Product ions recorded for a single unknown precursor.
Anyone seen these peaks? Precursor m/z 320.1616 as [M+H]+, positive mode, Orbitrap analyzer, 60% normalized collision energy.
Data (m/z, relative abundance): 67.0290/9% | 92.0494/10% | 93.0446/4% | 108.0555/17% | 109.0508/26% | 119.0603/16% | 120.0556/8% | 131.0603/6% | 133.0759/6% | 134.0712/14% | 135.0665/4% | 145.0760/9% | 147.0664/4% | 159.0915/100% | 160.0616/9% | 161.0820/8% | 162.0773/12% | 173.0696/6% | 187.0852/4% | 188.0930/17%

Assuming [M+H]+, subtracting the adduct gives 320.1616 - 1.0073 = 319.1543 Da for the neutral.
Of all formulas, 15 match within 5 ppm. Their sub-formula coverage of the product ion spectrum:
C9H18F5N7 -0.2 ppm, 38%
C17H17N7 -0.7 ppm, 100%
C9H21N9O2S +1.4 ppm, 39%
C16H21N3O4 +3.5 ppm, 69%
C14H18FN7O -4.3 ppm, 100%
Parsimony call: C17H17N7 (-0.7 ppm, RDBE 13) beats C14H18FN7O, which covers the fragments equally but needs more heteroatom kinds.
What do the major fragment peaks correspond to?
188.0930 C9H10N5+, loss of C8H8N2
173.0696 C8H7N5+, loss of C9H11N2
162.0773 C7H8N5+, loss of C10H10N2
161.0820 C8H9N4+, loss of C9H9N3
160.0616 C7H6N5+, loss of C10H12N2
159.0915 C10H11N2+, loss of C7H7N5
145.0760 C9H9N2+, loss of C8H9N5
131.0603 C8H7N2+, loss of C9H11N5
119.0603 C7H7N2+, loss of C10H11N5
Annotation: Cc1cc(N2CC(n3c(C)nc4ccccc43)C2)n2ncnc2n1, C17H17N7
